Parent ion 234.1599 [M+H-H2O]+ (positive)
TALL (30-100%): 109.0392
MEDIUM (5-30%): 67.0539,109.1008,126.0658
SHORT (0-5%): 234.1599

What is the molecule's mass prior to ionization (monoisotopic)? 251.1634
Molecular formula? C13H21N3O2
Major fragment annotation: 109.1008 C8H13+, 109.0392 C5H5N2O+, 67.0539 C5H7+
Enter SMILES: Cn1cc(C(=O)NCC2(O)CCCCCC2)cn1
Instrument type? Orbitrap ID-X
CE: NCE 30%
